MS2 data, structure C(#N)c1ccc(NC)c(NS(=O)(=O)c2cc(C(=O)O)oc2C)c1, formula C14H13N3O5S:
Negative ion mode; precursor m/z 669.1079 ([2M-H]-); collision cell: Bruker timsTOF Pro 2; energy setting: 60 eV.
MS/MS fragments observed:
81.035 15 C5H5O-
125.024 5 C6H5O3-
144.996 100 C5H5O3S-
145.066 8
146.072 20 C8H8N3-
156.057 21
197.072 48
211.076 6
Collision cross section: 244.8
